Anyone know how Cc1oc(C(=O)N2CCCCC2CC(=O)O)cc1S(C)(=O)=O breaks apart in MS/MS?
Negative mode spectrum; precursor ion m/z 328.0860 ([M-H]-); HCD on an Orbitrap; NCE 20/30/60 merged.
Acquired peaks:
"63.9619","15" "65.0027","10" "78.9854","89" "159.0116","100" "284.0958","34" "328.0859","30".
